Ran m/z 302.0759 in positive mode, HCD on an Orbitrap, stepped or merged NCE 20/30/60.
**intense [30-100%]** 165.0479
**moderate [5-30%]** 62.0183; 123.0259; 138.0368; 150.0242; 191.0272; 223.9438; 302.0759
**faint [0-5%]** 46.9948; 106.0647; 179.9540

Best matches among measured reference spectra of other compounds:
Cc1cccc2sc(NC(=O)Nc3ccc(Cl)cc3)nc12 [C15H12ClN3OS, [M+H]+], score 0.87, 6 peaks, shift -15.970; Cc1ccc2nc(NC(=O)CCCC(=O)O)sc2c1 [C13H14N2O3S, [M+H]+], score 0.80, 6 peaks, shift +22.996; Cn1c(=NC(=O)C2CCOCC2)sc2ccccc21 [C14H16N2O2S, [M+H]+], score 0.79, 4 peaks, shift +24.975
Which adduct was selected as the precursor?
[M+H]+
Possible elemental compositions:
C15H12FN3OS (+0.4 ppm), C7H14ClF2N7S (-0.6 ppm), C14H11N3O5 (-4.1 ppm), C9H15Cl2F2N5 (+4.5 ppm); 21 CHNOPSFCl formulas within 5 ppm
Empirical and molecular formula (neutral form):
C15H12FN3OS
Identify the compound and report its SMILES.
Cc1ccc2nc(NC(=O)Nc3ccc(F)cc3)sc2c1
